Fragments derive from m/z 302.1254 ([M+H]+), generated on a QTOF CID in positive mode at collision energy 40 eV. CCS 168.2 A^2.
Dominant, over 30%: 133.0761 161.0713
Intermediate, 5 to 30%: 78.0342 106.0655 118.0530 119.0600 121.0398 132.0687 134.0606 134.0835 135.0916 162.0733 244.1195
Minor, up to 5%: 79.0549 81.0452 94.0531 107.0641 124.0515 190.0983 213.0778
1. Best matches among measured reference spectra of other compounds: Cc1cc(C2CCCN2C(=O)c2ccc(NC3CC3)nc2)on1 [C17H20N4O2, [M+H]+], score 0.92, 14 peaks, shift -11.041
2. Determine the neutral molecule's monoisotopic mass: 301.1175
3. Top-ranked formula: C14H15N5O3
4. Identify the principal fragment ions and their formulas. 161.0713 C9H9N2O+; 133.0761 C8H9N2+; 118.0530 C7H6N2+
5. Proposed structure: O=C(O)Cn1cc(NC(=O)c2ccc(NC3CC3)nc2)cn1
